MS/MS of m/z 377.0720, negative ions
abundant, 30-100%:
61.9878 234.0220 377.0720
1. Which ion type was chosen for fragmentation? [M+Cl]-
2. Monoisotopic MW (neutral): 342.1038
3. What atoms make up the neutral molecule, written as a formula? C18H18N2O3S
4. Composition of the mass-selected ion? C18H18ClN2O3S-
5. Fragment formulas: 234.0220 C11H8NO3S-
6. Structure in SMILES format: Cc1ccccc1NC(=O)NCC(O)c1ccc(-c2ccco2)s1
7. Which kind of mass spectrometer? Orbitrap ID-X
8. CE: 20% (normalized)
